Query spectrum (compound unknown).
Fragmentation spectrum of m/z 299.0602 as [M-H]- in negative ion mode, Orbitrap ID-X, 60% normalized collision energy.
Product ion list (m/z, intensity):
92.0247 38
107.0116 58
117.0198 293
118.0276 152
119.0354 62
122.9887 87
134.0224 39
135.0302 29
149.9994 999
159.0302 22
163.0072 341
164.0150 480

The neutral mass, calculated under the [M-H]- assumption, is 299.0602 + 1.0073 = 300.0675 Da.
Elemental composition C14H12N4O2S (-2.1 ppm, RDBE 11), picked from 23 formulas within 5 ppm.
Product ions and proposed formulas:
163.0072 C6H3N4S-, loss of C8H8O2
149.9994 C5H2N4S-, loss of C9H9O2
119.0354 C5H3N4-, loss of C9H8O2S
118.0276 C5H2N4-, loss of C9H9O2S
117.0198 C5HN4-, loss of C9H10O2S
Putative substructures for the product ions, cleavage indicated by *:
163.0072 *CSc1ncnc2nc[nH]c12
149.9994 *Sc1ncnc2nc[nH]c12
119.0354 *c1ncnc2nc[nH]c12
118.0276 *c1ncnc2nc[nH]c12
The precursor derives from 1-(4-methoxyphenyl)-2-(7H-purin-6-ylsulfanyl)ethanone (C14H12N4O2S), SMILES O=C(CSc1ncnc2nc[nH]c12)c1ccc(OC)cc1.
